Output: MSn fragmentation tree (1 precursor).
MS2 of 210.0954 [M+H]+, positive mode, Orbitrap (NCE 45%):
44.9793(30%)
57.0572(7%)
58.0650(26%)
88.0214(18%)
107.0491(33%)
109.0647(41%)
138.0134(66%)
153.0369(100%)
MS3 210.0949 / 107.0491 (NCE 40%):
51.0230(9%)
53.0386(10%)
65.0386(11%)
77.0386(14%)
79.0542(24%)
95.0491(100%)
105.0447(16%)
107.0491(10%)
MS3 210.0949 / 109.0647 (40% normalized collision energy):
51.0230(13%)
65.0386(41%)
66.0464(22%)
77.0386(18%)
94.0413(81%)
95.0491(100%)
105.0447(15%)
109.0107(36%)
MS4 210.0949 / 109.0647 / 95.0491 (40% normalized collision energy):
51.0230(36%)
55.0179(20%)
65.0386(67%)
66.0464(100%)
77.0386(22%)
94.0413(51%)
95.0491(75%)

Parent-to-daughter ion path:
C11H16NOS+, minus C4H9NS gives C7H7O+
C11H16NOS+, minus C4H7NS gives C7H9O+, minus CH2 gives C6H7O+
Provide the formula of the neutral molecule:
C11H15NOS
Compound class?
Organoheterocyclic compounds / Benzothiazepines
Connectivity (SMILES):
COc1ccc2c(c1)CN(C)CCS2
